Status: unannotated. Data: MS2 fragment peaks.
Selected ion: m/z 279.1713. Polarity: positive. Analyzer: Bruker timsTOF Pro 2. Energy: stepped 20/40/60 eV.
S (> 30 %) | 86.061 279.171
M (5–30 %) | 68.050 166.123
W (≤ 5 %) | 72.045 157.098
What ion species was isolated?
[M+H]+
Theoretical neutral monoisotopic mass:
278.1630
Precursor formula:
C15H23N2O3+
For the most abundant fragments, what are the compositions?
166.123 C10H16NO+; 86.061 C4H8NO+; 68.050 C4H6N+
Assignment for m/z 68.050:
C4H6N+
The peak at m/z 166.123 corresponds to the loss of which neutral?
C5H7NO2
Provide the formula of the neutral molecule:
C15H22N2O3
DBE:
6
Structural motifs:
amide; alcohol; secondary amine; benzene ring; pyrrolidine
SMILES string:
Cc1cccc(C)c1OCCNC(=O)C1CC(O)CN1
Name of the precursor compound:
N-[2-(2,6-dimethylphenoxy)ethyl]-4-hydroxypyrrolidine-2-carboxamide
